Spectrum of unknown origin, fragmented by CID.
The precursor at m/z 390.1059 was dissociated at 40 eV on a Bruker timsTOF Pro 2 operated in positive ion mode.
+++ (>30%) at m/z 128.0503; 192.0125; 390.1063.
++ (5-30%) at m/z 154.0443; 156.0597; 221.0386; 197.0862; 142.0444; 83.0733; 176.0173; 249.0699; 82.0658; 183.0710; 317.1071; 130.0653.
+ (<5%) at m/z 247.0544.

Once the [M+H]+ adduct is accounted for, M = 390.1059 - 1.0073 = 389.0986 Da.
Of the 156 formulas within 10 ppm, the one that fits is C17H19N5O2S2 (+1.6 ppm, RDBE 11).
Sub-formulas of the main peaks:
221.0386 C10H9N2O2S+, loss of C7H11N3S
197.0862 C8H13N4S+, loss of C9H7NO2S
192.0125 C9H6NO2S+, loss of C8H14N4S
176.0173 C9H6NOS+, loss of C8H14N4OS
156.0597 C6H10N3S+, loss of C11H10N2O2S
154.0443 C6H8N3S+, loss of C11H12N2O2S
142.0444 C5H8N3S+, loss of C12H12N2O2S
128.0503 C9H6N+, loss of C8H14N4O2S2
83.0733 C5H9N+, loss of C12H11N4O2S2
Each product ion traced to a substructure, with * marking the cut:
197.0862 *N1CCCN(c2nc(C)ns2)CC1
192.0125 *S(=O)(=O)c1cccc2cccnc12
128.0503 *c1cccc2cccnc12
We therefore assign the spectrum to Cc1nsc(N2CCCN(S(=O)(=O)c3cccc4cccnc34)CC2)n1, a compound of formula C17H19N5O2S2.
